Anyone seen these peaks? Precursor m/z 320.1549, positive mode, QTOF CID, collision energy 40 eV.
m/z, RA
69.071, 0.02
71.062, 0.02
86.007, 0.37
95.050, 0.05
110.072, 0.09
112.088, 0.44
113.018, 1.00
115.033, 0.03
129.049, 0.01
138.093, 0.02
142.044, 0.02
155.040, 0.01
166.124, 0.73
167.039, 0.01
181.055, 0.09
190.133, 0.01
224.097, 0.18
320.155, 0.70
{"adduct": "[M+H]+", "fragments": "224.097 C9H14N5S+, 181.055 C7H9N4S+, 166.124 C10H16NO+, 95.050 C6H7O+", "formula": "C15H21N5OS", "groups": "amide; aniline nitrogen; piperazine; imidazole", "smiles": "C1CCC(C(=O)N2CCN(c3nn4cc(C)nc4s3)CC2)C1"}
